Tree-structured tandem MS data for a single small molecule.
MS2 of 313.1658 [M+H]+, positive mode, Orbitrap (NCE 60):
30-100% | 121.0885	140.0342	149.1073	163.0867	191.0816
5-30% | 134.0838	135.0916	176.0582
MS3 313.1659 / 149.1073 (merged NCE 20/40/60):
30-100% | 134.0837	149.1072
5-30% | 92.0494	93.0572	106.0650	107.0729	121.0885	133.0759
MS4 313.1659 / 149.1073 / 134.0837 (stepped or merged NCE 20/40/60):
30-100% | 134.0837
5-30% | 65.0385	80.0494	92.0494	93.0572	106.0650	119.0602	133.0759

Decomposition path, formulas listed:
C17H21N4O2+, minus C8H8N2O2 gives C9H13N2+, minus CH3 gives C8H10N2+
What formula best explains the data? C17H20N4O2
Structure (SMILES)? CCc1cc(N2CCN(c3ccc(C(=O)O)cn3)CC2)ccn1
